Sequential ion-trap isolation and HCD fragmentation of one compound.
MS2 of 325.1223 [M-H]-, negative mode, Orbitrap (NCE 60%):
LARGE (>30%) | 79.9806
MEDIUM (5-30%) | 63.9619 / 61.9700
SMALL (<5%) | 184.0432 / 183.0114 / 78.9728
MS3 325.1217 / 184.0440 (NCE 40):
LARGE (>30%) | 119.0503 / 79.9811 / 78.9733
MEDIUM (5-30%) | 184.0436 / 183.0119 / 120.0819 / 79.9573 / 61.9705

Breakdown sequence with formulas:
C15H21N2O4S-, minus C7H11NO2 gives C8H10NO2S-
formula: C15H22N2O4S
smiles: S(N)(=O)(=O)c1cc(C(=O)NC2CCCOCC2)cc(C)c1C
